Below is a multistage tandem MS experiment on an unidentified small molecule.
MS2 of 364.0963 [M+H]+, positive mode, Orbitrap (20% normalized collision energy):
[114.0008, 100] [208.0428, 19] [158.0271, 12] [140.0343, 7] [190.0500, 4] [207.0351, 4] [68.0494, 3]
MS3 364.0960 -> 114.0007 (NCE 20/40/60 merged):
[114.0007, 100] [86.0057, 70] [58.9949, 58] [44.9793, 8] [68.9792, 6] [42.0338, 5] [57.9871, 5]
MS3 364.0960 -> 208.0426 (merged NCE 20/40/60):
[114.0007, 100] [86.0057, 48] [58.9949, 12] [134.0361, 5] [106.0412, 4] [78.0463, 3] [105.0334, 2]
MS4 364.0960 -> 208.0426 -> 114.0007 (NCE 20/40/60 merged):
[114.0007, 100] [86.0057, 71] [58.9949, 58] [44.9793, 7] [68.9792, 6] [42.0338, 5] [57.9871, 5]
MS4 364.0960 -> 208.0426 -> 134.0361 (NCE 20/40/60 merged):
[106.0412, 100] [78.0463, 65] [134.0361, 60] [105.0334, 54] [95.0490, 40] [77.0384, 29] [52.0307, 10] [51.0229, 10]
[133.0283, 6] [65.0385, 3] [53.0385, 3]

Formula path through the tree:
C16H18N3O5S+ -(C12H14N2O4)-> C4H4NOS+
C16H18N3O5S+ -(C6H8N2O3)-> C10H10NO2S+ -(C6H6O)-> C4H4NOS+
C16H18N3O5S+ -(C6H8N2O3)-> C10H10NO2S+ -(C2H4NS)-> C8H6O2+
- Deduce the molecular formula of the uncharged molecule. C16H17N3O5S
- Deduced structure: CC1=C(C(=O)O)N2C(=O)C(NC(=O)C(N)c3ccc(O)cc3)C2SC1
- Compound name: cefadroxil
